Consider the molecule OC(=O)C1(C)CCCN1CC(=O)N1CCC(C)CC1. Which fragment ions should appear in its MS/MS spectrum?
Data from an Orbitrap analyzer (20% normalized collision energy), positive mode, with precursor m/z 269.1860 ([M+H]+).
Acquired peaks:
269.186 92 C14H25N2O3+
223.181 100 C13H23N2O+
142.086 59 C7H12NO2+
100.112 9 C6H14N+
